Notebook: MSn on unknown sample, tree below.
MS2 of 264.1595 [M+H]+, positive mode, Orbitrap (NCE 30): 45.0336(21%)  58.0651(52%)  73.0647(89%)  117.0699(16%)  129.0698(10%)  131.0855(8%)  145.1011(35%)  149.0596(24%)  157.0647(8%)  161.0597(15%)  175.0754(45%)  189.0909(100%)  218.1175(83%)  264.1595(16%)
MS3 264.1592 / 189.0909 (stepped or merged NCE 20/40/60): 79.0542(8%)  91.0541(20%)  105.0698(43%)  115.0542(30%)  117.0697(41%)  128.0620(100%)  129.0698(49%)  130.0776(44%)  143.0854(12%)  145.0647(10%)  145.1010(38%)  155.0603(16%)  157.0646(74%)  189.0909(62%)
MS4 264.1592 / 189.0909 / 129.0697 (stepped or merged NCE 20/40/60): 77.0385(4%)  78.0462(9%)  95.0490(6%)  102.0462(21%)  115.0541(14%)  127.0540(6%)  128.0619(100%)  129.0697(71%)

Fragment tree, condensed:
C15H22NO3+, minus C3H9NO gives C12H13O2+, minus C2H4O2 gives C10H9+
What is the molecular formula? C15H21NO3. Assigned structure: CCOC1CCNC(c2ccc(C(=O)OC)cc2)C1.
